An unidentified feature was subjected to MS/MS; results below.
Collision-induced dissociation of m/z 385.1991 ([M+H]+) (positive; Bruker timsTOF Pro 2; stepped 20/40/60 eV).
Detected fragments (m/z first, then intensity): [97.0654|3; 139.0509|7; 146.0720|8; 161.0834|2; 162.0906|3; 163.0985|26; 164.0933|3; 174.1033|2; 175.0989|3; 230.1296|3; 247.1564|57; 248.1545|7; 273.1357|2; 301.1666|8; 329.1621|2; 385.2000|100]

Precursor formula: C19H25N6O3+
Peak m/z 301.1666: C16H21N4O2+
Precursor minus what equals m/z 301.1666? C3H4N2O
Neutral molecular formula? C19H24N6O3
Count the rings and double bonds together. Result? 11
Functional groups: amide; pyrimidine
What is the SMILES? Cc1noc(CCC(=O)Nc2ncnc3c2c(C)c(C)n3CC2CCCO2)n1
